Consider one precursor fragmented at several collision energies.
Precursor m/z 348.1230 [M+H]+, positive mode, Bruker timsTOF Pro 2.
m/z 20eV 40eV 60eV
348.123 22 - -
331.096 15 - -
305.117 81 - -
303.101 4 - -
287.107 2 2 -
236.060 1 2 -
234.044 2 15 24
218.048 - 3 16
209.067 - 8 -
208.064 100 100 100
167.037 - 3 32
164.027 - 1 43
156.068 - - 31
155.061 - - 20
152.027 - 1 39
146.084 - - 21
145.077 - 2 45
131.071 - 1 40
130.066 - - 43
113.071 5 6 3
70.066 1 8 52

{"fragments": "331.096 C16H16ClN4O2+; 305.117 C15H18ClN4O+; 234.044 C11H9ClN3O+; 218.048 C11H9ClN3+; 208.064 C10H11ClN3+; 156.068 C10H8N2+; 155.061 C10H7N2+; 70.066 C4H8N+", "formula": "C16H18ClN5O2", "smiles": "Cc1cc(NC(=O)C2CCCN2C(N)=O)nn1-c1ccccc1Cl"}
